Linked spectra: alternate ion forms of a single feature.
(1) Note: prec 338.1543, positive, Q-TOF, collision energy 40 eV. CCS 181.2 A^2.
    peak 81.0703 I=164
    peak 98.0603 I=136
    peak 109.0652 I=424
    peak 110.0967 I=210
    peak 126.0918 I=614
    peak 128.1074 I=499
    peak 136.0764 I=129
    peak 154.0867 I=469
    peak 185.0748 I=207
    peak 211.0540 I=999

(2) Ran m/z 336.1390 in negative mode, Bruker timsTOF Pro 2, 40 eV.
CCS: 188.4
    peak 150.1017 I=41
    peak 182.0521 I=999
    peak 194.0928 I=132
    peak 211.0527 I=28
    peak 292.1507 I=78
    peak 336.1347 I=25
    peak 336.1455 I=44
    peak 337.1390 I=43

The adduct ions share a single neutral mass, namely 337.1470 from 338.1543 as [M+H]+; 337.1463 from 336.1390 as [M-H]-.
1. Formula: C16H23N3O3S
2. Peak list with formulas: from the [M+H]+ precursor, 211.0540 C9H11N2O2S+, 154.0867 C8H12NO2+, 128.1074 C7H14NO+, 126.0918 C7H12NO+, 109.0652 C7H9O+
3. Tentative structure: O=C(Nc1ncc(C2CCOCC2)s1)N1CCCC12CCOC2
